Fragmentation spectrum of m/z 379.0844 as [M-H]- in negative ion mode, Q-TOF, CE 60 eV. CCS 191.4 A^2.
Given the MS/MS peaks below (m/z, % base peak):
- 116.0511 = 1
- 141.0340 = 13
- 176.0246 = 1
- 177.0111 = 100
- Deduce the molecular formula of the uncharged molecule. C21H17ClN2O3
- Which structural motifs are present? amide; benzene ring; aryl chloride
- What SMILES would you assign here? NC(=O)C1Cc2ccccc2N1C(=O)COc1ccc(Cl)c2ccccc12
